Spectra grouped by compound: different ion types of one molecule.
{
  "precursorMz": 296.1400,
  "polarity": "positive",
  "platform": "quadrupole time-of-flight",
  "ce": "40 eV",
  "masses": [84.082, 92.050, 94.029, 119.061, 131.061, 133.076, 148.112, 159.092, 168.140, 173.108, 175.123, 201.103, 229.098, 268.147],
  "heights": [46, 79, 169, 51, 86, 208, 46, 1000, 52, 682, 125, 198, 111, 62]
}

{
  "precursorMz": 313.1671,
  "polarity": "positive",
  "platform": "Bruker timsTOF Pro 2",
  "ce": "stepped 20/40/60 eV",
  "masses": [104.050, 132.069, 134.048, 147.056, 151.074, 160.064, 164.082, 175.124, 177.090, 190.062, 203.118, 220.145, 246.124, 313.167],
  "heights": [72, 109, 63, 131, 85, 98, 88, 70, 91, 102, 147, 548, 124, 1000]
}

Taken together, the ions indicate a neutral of 312.1593 from 296.1400 as [M+H-NH3]+, 312.1598 from 313.1671 as [M+H]+.
Which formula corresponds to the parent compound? C17H20N4O2
Give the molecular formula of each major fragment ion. from the [M+H]+ precursor, 246.124 C13H16N3O2+; 220.145 C12H18N3O+; 203.118 C12H15N2O+; 147.056 C8H7N2O+; 132.069 C8H8N2+
What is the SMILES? NC(=O)c1ccc(NC(=O)c2ccc[nH]2)cc1N1CCCCC1
